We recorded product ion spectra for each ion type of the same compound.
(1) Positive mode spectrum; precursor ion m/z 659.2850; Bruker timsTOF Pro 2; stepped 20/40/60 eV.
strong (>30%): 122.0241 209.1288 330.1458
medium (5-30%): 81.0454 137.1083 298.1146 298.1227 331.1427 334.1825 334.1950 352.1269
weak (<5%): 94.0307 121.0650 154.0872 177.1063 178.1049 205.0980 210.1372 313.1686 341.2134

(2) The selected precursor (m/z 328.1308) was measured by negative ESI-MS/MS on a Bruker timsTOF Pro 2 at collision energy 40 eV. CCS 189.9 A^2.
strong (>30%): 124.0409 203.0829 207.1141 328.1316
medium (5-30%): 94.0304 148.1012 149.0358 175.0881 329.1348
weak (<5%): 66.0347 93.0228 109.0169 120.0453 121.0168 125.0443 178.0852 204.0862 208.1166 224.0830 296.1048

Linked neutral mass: 329.1389 from 659.2850 as [2M+H]+, 329.1381 from 328.1308 as [M-H]-
{"formula": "C17H19N3O4", "fragments": "from the [M-H]- precursor, 207.1141 C11H15N2O2-, 203.0829 C11H11N2O2-, 175.0881 C10H11N2O-, 149.0358 C7H5N2O2-, 124.0409 C6H6NO2-", "name": "methyl 1-[1-(6-hydroxypyridine-3-carbonyl)piperidin-4-yl]-1H-pyrrole-2-carboxylate", "smiles": "COC(=O)c1cccn1C1CCN(C(=O)c2ccc(O)nc2)CC1"}
